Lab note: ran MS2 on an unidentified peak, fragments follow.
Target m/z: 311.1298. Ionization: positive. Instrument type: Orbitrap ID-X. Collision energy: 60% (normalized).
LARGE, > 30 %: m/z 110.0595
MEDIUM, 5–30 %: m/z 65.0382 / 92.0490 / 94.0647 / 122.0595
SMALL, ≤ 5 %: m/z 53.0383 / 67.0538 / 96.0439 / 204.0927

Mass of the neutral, [M+H]+ basis: 311.1298 - 1.0073 = 310.1225 Da
Formula: C17H15FN4O, -1.5 ppm, RDBE 12 (one of 20 candidates at 5 ppm).
Working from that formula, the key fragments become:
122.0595 C7H8NO+, loss of C10H8FN3
110.0595 C6H8NO+, loss of C11H8FN3
94.0647 C6H8N+, loss of C11H8FN3O
92.0490 C6H6N+, loss of C11H10FN3O
Cleaved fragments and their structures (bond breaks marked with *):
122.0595 *Cc1cccnc1OC
110.0595 *c1cccnc1OC
94.0647 *Cc1cccnc1*
92.0490 *Cc1cccnc1*
Output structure COc1ncccc1CNc1ncnc(-c2ccccc2)c1F, formula C17H15FN4O.
